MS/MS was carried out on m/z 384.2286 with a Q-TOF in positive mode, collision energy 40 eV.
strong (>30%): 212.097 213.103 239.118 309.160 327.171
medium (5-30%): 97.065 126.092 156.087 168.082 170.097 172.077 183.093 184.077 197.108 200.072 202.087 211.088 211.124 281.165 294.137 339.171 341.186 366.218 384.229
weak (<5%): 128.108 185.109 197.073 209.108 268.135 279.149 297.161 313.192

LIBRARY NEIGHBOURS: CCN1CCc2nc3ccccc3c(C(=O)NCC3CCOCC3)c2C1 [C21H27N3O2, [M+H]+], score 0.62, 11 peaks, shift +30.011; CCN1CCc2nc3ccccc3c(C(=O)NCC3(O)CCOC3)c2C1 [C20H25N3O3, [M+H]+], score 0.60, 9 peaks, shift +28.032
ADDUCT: [M+H]+
FORMULA: C22H29N3O3
SMILES: CCN1CCc2nc3ccccc3c(C(=O)N(C)CC3(O)CCOCC3)c2C1
